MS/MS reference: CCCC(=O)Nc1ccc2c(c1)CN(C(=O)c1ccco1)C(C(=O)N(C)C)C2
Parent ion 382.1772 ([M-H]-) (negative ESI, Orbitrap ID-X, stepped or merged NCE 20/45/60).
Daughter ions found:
MINOR (≤ 5 %): 67.0184 [C4H3O-]; 161.0278; 213.1032 [C13H13N2O-]; 267.0781 [C15H11N2O3-]; 271.1452 [C16H19N2O2-]; 336.0182
MODERATE (5–30 %): 41.9980 [CNO-]; 110.0242 [C5H4NO2-]; 118.0655 [C8H8N-]; 156.0197; 199.0507; 201.1025 [C12H13N2O-]; 215.1174; 309.1239 [C18H17N2O3-]
MAJOR (> 30 %): 188.1072 [C12H14NO-]; 382.1771 [C21H24N3O4-]
